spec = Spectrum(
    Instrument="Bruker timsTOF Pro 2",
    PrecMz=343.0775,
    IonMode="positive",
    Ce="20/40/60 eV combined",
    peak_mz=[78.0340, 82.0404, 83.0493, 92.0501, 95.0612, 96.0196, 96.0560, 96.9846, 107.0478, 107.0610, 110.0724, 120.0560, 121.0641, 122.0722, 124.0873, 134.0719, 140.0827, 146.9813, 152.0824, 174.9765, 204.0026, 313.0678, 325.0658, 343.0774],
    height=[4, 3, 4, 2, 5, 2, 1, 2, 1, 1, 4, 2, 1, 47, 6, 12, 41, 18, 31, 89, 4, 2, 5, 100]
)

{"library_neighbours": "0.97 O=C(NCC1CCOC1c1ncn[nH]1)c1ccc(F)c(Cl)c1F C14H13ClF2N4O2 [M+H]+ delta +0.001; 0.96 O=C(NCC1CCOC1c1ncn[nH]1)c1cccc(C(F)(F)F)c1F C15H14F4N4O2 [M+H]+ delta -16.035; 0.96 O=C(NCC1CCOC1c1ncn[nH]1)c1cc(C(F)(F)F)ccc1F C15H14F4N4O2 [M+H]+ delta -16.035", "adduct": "[M+H]+", "neutral_mass": "342.0695", "candidate_formulas": "C14H13ClF2N4O2 (+2.1 ppm), C13H18Cl2F2N2O2 (-3.3 ppm), C14H12F6O3 (+3.4 ppm), C14H22Cl2FO2P (-4.8 ppm), C7H15F5N6S2 (-5.1 ppm); 111 CHNOPSFCl formulas within 10 ppm", "formula": "C14H13ClF2N4O2", "fragments": "325.0658 C14H12ClF2N4O+, 174.9765 C7H2ClF2O+, 146.9813 C6H2ClF2+, 124.0873 C6H10N3+, 83.0493 C5H7O+", "smiles": "O=C(NCC1CCOC1c1ncn[nH]1)c1cc(F)c(Cl)cc1F", "name": "4-chloro-2,5-difluoro-N-{[(2S,3S)-2-(1H-1,2,4-triazol-5-yl)oxolan-3-yl]methyl}benzamide"}
